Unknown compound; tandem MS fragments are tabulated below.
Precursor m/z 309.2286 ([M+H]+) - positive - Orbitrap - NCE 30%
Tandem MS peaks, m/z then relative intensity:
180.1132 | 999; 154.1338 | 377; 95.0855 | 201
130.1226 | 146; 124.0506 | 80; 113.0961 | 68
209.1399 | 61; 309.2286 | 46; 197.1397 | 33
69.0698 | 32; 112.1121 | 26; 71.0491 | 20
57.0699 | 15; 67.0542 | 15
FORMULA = C16H28N4O2
GROUPS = urea, pyrazole
SMILES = C1COC(C)CC1CNC(=O)Nc1cnn(CCCC)c1C
